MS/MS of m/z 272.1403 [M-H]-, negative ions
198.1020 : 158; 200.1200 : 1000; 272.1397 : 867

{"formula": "C15H19N3O2", "smiles": "O=C(O)CCN1CCC(c2c[nH]c3ncccc23)CC1", "instrument": "Bruker timsTOF Pro 2", "collision_energy": "20 eV", "ccs": "169.5"}
